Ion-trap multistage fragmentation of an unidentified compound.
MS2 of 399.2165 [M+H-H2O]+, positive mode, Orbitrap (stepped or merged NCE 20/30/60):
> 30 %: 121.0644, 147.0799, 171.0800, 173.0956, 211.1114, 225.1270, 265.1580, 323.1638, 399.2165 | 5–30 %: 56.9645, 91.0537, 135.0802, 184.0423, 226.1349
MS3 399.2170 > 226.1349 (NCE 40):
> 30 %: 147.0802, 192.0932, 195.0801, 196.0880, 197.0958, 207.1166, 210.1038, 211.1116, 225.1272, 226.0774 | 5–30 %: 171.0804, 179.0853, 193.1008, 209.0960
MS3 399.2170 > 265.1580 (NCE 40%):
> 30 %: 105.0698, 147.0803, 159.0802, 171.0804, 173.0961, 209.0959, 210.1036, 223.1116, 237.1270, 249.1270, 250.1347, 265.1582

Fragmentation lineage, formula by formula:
C24H31O5+ -(C8H13O4)-> C16H18O+
C24H31O5+ -(C5H10O4)-> C19H21O+
1. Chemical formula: C24H32O6
2. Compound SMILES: C1(=O)C=CC2(C)C(=C1)CCC1C2C(O)CC2(C)C1CC1OC(C)(C)OC12C(=O)CO
3. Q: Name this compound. Desonide
